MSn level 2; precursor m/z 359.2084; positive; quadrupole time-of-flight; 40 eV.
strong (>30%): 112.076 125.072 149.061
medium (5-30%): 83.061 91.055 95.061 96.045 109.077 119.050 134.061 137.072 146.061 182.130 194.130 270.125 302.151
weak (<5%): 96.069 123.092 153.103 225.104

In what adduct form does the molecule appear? [M+H]+
Q: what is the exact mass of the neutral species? 358.2005
Ion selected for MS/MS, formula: C19H27N4O3+
Product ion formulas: 182.130 C9H16N3O+; 149.061 C9H9O2+; 137.072 C7H9N2O+; 125.072 C6H9N2O+; 112.076 C6H10NO+
Which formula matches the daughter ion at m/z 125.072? C6H9N2O+
Assign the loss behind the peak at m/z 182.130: C10H11NO2
Composition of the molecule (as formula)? C19H26N4O3
What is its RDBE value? 9
Substructures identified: amide, methoxy, tertiary amine, benzene ring, morpholine, imidazole
Suggested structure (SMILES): COCc1ccccc1C(=O)NCC1OCCN(C)C1c1cncn1C
